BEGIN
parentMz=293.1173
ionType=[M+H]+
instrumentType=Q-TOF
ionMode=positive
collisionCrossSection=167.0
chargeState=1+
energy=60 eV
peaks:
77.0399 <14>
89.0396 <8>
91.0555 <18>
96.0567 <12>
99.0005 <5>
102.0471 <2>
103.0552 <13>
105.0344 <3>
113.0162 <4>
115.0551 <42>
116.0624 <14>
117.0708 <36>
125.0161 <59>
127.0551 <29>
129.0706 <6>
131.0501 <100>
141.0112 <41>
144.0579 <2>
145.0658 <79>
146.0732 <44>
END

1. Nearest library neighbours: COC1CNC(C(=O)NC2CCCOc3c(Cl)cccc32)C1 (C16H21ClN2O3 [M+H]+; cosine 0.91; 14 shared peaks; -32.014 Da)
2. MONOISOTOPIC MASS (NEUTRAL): 292.1091
3. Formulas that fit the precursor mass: C9H14F2N6O3 (+1.6 ppm), C12H16N6OS (-2.1 ppm), C14H17ClN4O (+3.2 ppm), C17H13FN4 (-8.2 ppm); 37 CHNOPSFCl formulas within 10 ppm
4. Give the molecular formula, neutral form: C14H17ClN4O
5. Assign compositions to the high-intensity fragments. 145.0658 C10H9O+, 141.0112 C7H6ClO+, 131.0501 C9H7O+, 127.0551 C10H7+, 125.0161 C7H6Cl+, 117.0708 C9H9+, 115.0551 C9H7+, 91.0555 C7H7+
6. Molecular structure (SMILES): c12c(Cl)cccc1C(NCc1cnn(C)n1)CCCO2
